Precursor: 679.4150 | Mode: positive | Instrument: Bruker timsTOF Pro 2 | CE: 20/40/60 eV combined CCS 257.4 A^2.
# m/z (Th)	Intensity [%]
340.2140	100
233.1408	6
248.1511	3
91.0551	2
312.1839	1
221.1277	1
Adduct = [2M+H]+
Formula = C19H25N5O
Diagnostic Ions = 91.0551 = benzyl/tropylium
Groups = amide, secondary amine, benzene ring, pyrrolidine, pyrimidine
Smiles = CNC(=O)c1nc(C)c(C)c(N2CCC(NCc3ccccc3)C2)n1
